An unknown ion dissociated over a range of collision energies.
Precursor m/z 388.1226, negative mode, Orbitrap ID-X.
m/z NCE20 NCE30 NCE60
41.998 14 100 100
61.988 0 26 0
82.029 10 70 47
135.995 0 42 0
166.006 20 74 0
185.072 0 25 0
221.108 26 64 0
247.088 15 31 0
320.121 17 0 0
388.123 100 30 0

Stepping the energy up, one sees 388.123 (C20H20ClFN3O2-) lose its lead to 41.998 (CNO-).
Adduct: [M-H]-
Fragments: 247.088 C13H12FN2O2-, 185.072 C11H9N2O-, 82.029 C4H4NO-, 41.998 CNO-
Formula: C20H21ClFN3O2
Smiles: O=C(NCc1ccc(Cl)cc1)NCC1CC(=O)N(Cc2ccc(F)cc2)C1
